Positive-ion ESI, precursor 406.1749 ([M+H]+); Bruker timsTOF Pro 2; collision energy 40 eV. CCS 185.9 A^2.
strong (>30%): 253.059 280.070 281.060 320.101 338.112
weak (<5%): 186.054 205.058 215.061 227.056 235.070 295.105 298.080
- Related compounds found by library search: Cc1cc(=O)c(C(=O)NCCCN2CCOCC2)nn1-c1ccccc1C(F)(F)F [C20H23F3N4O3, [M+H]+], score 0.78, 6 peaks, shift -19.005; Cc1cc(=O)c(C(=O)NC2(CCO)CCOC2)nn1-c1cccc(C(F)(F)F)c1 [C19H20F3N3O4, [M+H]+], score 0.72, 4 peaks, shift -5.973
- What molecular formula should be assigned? C21H22F3N3O2
- Anyone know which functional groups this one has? amide; benzene ring; trifluoromethyl
- Molecular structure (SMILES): C=CCN(C(=O)c1nn(-c2ccccc2C(F)(F)F)c(C)cc1=O)C1CCCC1
